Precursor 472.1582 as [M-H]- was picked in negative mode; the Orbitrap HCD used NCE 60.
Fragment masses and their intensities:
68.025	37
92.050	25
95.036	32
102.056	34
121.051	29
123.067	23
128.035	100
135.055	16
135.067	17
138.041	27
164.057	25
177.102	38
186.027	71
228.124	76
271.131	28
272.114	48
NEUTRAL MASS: 473.1659
FRAGMENTS: 271.131 C13H15N6O-; 164.057 C6H6N5O-; 102.056 C4H8NO2-; 95.036 C3H3N4-; 92.050 C6H6N-
FORMULA: C20H23N7O7
CLASS: Organoheterocyclic compounds > Pteridines and derivatives > Pterins and derivatives
NP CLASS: Alkaloids > Pseudoalkaloids > pteridine alkaloids
GROUPS: carboxylic acid; amide; aniline nitrogen; benzene ring; pyrimidine
SMILES: Nc1nc(=O)c2c([nH]1)NCC(CNc1ccc(C(=O)NC(CCC(=O)O)C(=O)O)cc1)N2C=O
NAME: Calcium levofolinate
MAIN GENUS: Homo
